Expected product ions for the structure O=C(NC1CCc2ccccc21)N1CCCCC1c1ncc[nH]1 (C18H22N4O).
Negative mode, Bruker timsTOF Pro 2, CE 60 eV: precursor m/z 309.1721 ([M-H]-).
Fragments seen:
[67.031] 0.06 C3H3N2- / [92.026] 0.08 C4H2N3- / [93.046] 0.17 C5H5N2- / [94.041] 0.04 C4H4N3- / [106.054] 0.17 C6H6N2- / [120.056] 0.08 C6H6N3- / [148.088] 0.28 C8H10N3- / [150.104] 1.00 C8H12N3-.
Collision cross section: 177.5
